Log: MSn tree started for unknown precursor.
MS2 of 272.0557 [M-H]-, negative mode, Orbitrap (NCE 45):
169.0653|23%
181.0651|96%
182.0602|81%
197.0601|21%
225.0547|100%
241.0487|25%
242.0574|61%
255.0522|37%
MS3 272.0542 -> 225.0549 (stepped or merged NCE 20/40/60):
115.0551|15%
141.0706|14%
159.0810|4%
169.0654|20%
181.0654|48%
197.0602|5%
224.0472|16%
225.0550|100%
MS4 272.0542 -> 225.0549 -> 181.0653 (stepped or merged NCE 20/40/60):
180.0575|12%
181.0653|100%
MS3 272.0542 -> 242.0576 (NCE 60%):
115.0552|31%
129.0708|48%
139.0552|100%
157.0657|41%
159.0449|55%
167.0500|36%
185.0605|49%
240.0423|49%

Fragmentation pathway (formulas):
C14H10NO5- -(HNO2)-> C14H9O3- -(CO2)-> C13H9O-
C14H10NO5- -(NO)-> C14H10O4-
formula: C14H11NO5
class: Benzophenones
name: Tolcapone
smiles: Cc1ccc(C(=O)c2cc(O)c(O)c([N+](=O)[O-])c2)cc1
